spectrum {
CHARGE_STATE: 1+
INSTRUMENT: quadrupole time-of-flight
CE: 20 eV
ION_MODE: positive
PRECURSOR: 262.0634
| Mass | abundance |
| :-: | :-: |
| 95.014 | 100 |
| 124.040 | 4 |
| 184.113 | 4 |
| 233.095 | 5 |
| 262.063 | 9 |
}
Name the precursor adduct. [M+H-CH3OH]+. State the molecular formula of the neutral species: C15H16ClNO3. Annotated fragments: 124.040 C6H6NO2+; 95.014 C5H3O2+. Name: N-[1-(4-chlorophenyl)-1-methoxypropan-2-yl]furan-3-carboxamide. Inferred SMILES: Clc1ccc(C(OC)C(C)NC(=O)c2ccoc2)cc1.
